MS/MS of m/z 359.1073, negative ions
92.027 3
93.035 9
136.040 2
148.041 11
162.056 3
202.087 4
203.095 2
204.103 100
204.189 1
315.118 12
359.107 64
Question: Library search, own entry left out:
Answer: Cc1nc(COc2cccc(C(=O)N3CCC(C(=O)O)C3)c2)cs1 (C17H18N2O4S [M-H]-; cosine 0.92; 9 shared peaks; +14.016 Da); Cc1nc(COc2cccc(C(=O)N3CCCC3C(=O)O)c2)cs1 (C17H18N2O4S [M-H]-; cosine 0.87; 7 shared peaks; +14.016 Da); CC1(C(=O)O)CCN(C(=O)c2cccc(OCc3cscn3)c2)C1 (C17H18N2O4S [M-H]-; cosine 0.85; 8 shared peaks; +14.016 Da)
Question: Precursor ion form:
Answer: [M-H]-
Question: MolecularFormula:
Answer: C18H20N2O4S
Question: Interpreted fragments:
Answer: 315.118 C17H19N2O2S-, 204.103 C12H14NO2-, 202.087 C12H12NO2-, 148.041 C8H6NO2-, 93.035 C6H5O-
Question: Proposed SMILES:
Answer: Cc1nc(COc2cccc(C(=O)N3CCCC(C(=O)O)C3)c2)cs1
Question: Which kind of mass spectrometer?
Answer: Bruker timsTOF Pro 2
Question: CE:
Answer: 20/40/60 eV combined
Question: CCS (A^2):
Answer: 185.1
